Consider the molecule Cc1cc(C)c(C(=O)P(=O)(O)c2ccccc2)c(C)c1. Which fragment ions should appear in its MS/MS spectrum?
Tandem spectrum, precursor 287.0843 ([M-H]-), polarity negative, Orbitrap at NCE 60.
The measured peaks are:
163.0755,18
119.0859,100
62.9635,31 "O2P-"
